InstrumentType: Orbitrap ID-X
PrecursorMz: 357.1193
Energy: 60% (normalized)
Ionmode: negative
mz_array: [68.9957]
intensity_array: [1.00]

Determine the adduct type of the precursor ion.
[M+Cl]-
Neutral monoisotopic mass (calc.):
322.1493
Formula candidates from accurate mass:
C10H20F2N8S (-0.2 ppm), C12H26N4O2S2 (+0.6 ppm), C9H22ClF3N6O (+1.0 ppm), C17H20F2N2O2 (+1.9 ppm), C9H19FN8O4 (-4.4 ppm); 20 CHNOPSFCl formulas within 5 ppm
Give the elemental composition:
C17H20F2N2O2
